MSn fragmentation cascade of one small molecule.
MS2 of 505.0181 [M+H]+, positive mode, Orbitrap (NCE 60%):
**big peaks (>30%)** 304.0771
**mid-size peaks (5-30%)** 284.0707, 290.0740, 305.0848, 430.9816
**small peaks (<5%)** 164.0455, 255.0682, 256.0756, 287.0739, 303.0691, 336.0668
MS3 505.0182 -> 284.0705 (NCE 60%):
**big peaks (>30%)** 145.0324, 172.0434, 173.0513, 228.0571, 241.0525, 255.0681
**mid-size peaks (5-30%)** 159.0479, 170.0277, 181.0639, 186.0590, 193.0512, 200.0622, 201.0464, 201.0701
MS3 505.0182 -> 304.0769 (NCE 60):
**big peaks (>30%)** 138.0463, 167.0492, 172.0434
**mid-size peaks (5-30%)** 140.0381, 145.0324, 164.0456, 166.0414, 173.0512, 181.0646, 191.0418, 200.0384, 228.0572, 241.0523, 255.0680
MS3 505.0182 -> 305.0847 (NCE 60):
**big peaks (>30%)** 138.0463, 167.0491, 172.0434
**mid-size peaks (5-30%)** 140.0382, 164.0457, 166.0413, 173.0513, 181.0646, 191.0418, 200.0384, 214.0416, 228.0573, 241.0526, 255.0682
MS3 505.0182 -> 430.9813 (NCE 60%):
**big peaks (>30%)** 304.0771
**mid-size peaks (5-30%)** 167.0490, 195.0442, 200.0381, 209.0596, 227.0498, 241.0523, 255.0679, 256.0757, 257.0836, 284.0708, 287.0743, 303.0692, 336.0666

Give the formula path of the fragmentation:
C17H16F2IN4O4+ -(C3H5IO2)-> C14H11F2N4O2+
C17H16F2IN4O4+ -(C3H6O2)-> C14H10F2IN4O2+
{"formula": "C17H15F2IN4O4", "smiles": "Cn1c(=O)c(F)c(Nc2ccc(I)cc2F)c2c(=O)n(CC(O)CO)cnc21"}
